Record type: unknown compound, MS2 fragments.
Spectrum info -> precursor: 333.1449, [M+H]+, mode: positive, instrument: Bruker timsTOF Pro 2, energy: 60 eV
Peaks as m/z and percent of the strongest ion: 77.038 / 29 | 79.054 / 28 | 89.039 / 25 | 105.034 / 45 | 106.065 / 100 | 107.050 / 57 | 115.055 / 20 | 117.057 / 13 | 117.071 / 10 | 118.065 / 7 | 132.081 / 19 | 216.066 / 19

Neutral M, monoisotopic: 332.1372. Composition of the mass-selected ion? C17H21N2O5+. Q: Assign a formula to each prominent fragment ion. 107.050 C7H7O+, 106.065 C7H8N+, 105.034 C7H5O+. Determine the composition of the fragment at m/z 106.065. C7H8N+. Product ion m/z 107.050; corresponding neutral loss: C10H14N2O4. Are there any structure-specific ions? 105.034 = benzoyl; 77.038 = phenyl. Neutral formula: C17H20N2O5. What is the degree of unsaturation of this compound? 9. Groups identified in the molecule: ester, amide, imide, benzene ring. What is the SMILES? CCOC(=O)C(C)NC(=O)c1ccc(CN2C(=O)CCC2=O)cc1. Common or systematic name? ethyl 2-({4-[(2,5-dioxopyrrolidin-1-yl)methyl]phenyl}formamido)propanoate.
